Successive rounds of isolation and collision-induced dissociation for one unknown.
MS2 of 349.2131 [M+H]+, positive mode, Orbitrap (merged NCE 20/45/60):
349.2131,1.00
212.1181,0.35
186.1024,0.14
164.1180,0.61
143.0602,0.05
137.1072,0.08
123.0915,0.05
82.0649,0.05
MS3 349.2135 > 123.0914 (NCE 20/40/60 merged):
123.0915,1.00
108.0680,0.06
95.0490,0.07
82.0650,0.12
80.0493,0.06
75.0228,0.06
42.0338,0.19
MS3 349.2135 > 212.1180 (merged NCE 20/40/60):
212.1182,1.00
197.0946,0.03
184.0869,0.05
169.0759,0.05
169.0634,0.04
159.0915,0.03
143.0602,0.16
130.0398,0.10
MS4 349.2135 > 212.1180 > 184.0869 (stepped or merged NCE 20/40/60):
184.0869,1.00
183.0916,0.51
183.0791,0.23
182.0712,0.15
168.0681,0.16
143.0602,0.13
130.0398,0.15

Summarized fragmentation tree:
C20H25N6+ -(C13H14N4)-> C7H11N2+
C20H25N6+ -(C7H11N3)-> C13H14N3+ -(C2H4)-> C11H10N3+
Question: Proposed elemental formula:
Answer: C20H24N6
Question: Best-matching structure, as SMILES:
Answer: Cc1c(C)nc(C)nc1N1CCN(c2nc3ccccc3nc2C)CC1
